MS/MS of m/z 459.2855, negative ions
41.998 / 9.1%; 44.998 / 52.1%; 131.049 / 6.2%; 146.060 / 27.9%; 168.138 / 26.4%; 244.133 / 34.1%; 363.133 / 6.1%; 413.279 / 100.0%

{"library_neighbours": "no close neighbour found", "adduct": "[M+HCOO]-", "formula": "C25H38N2O3", "class": "Organic acids and derivatives > Carboxylic acids and derivatives", "smiles": "CC(C)C1CCC(C(=O)NC(Cc2ccccc2)C(=O)NCC2CCOCC2)CC1", "instrument": "Orbitrap ID-X, MSn scans merged into one pseudo-MS2", "collision_energy": "NCE 15/20/40/60 merged"}
